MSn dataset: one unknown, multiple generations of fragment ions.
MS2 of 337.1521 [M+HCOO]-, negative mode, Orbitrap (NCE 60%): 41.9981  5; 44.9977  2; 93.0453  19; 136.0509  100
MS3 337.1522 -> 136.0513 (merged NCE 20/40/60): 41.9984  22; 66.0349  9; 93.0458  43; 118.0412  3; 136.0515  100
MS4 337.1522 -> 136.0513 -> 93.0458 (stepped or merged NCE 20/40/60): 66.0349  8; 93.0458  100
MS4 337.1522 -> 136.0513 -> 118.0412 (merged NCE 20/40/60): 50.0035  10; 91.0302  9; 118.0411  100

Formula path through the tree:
C15H21N4O5- -(C9H15NO4)-> C6H6N3O- -(CHNO)-> C5H5N2-
C15H21N4O5- -(C9H15NO4)-> C6H6N3O- -(H2O)-> C6H4N3-
{"formula": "C14H20N4O3", "smiles": "CC1(C)CC(NC(=O)Nc2ccc(C(N)=O)nc2)CCO1"}
